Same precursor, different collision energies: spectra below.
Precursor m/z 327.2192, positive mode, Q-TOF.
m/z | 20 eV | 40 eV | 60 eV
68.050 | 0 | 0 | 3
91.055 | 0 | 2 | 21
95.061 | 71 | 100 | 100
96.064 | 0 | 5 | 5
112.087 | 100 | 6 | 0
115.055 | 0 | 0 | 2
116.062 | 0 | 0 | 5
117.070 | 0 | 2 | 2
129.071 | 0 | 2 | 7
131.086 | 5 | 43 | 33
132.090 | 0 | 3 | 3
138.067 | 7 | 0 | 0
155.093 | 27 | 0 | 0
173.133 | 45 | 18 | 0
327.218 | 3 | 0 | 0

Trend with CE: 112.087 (C5H10N3+) dominant early, 95.061 (C5H7N2+) dominant late.
Q: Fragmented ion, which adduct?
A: [M+H]+
Q: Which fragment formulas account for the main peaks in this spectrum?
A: 173.133 C13H17+, 155.093 C6H11N4O+, 131.086 C10H11+, 112.087 C5H10N3+, 95.061 C5H7N2+, 91.055 C7H7+
Q: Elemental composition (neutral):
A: C19H26N4O
Q: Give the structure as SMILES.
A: CC(C)c1ccc2c(c1)C(NC(=O)NCc1cn(C)cn1)CCC2
Q: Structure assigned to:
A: 3-[(1-methyl-1H-imidazol-4-yl)methyl]-1-[(1S)-7-(propan-2-yl)-1,2,3,4-tetrahydronaphthalen-1-yl]urea
